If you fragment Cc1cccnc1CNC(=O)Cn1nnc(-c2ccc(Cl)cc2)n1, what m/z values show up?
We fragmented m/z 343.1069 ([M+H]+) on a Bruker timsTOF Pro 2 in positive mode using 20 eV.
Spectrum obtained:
315.101 999
160.087 241
149.072 116
147.092 128
133.077 214
107.073 203
106.065 437
CCS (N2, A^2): 184.7
